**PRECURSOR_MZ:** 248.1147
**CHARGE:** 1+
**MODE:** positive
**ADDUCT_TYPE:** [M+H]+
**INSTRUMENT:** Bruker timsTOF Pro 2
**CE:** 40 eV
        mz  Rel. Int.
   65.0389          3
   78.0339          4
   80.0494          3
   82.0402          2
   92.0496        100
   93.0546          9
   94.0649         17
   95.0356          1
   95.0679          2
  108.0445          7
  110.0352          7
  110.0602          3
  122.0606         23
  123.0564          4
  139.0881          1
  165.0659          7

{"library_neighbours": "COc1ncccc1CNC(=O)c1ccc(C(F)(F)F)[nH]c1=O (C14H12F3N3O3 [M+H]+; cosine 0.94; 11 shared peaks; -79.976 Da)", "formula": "C11H13N5O2", "fragments": "165.0659 C8H9N2O2+; 123.0564 C6H7N2O+; 122.0606 C7H8NO+; 110.0352 C4H4N3O+; 108.0445 C6H6NO+; 94.0649 C6H8N+; 92.0496 C6H6N+; 78.0339 C5H4N+", "groups": "methoxy; urea; pyridine; pyrazole", "smiles": "COc1ncccc1CNC(=O)Nc1cn[nH]c1"}
